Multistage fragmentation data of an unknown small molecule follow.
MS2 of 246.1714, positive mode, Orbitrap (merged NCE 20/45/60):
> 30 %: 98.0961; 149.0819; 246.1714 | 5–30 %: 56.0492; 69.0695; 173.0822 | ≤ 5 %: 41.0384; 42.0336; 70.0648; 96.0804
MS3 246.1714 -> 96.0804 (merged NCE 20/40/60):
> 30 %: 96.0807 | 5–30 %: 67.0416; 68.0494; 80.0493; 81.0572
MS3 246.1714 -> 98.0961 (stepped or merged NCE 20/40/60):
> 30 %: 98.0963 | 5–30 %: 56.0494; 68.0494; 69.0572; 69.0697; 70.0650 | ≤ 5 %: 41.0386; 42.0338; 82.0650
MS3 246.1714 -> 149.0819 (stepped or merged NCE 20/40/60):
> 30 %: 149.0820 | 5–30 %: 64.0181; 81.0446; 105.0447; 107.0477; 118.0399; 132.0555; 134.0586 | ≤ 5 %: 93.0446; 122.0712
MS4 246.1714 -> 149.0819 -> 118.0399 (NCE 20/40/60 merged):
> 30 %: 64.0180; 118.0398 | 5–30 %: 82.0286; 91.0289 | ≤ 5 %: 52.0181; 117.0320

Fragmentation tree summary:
C13H20N5+ -(C7H10N4)-> C6H10N+
C13H20N5+ -(C7H8N4)-> C6H12N+
C13H20N5+ -(C6H11N)-> C7H9N4+ -(CH5N)-> C6H4N3+
Ionization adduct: [M+H]+
Candidate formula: C13H19N5
Inferred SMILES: CC1CCNCC1N(C)c1ncnc2[nH]ccc12
